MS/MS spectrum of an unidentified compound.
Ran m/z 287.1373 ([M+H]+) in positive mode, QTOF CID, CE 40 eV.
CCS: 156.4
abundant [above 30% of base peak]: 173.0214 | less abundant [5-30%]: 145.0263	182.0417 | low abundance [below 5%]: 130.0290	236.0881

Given [M+H]+, one obtains M = 287.1373 - 1.0073 = 286.1300 Da.
Considering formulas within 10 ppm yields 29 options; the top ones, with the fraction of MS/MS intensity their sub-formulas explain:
C9H15FN8O2 -0.6 ppm, 97%
C9H23FN4OS2 +1.0 ppm, 98%
C14H17F3N2O +2.5 ppm, 97%
C11H24ClFN2OS +6.4 ppm, 98%
C10H24FN2O2PS +7.0 ppm, 98%
Coverage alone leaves C14H17F3N2O and C9H23FN4OS2 tied. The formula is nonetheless C14H17F3N2O (+2.5 ppm, RDBE 6).
Main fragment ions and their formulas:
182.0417 C9H6F2NO+, loss of C5H12FN
173.0214 C8H4F3O+, loss of C6H14N2
145.0263 C7H4F3+, loss of C7H14N2O
130.0290 C8H4NO+, loss of C6H14F3N
Portions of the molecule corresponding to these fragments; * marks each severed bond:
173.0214 *C(=O)c1ccccc1C(F)(F)F
145.0263 *c1ccccc1C(F)(F)F
Everything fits N-methyl-1-[2-(trifluoromethyl)benzoyl]piperidin-4-amine, C14H17F3N2O, SMILES CNC1CCN(C(=O)c2ccccc2C(F)(F)F)CC1.
